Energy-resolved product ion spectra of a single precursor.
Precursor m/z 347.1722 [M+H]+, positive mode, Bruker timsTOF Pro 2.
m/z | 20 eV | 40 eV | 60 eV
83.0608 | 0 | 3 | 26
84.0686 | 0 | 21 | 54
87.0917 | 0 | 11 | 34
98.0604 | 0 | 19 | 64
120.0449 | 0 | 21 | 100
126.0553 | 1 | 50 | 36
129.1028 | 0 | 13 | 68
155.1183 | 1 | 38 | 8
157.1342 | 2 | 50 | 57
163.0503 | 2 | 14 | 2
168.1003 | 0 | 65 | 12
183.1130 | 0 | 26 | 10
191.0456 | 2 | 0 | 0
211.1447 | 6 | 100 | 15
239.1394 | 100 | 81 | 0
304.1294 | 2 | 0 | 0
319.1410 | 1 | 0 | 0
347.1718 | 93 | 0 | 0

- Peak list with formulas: 211.1447 C11H19N2O2+, 183.1130 C9H15N2O2+, 163.0503 C8H7N2O2+, 157.1342 C8H17N2O+, 155.1183 C8H15N2O+, 129.1028 C6H13N2O+, 120.0449 C7H6NO+, 98.0604 C5H8NO+
- State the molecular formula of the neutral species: C17H22N4O4
- Deduced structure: O=C(CCc1nc(-c2ccco2)no1)N1CCN(C2CCOC2)CC1
